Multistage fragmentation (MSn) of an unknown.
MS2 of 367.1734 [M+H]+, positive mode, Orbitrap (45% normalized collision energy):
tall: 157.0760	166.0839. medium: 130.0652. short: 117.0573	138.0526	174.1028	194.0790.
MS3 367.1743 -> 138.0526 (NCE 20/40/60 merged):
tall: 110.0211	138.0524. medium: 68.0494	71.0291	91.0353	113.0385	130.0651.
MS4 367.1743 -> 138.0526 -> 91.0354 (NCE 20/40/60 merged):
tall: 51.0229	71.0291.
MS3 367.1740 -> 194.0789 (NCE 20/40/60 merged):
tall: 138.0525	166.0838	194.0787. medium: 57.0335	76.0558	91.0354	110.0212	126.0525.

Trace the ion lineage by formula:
C18H22F3N4O+ -(C13H15N3O)-> C5H7F3N+ -(CH2FN)-> C4H5F2+
C18H22F3N4O+ -(C10H11N3)-> C8H11F3NO+
1. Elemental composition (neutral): C18H21F3N4O
2. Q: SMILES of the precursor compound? O=C(NCc1ccccc1-n1cccn1)C1CCCN(CC(F)(F)F)C1
3. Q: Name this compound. N-{[2-(1H-pyrazol-1-yl)phenyl]methyl}-1-(2,2,2-trifluoroethyl)piperidine-3-carboxamide
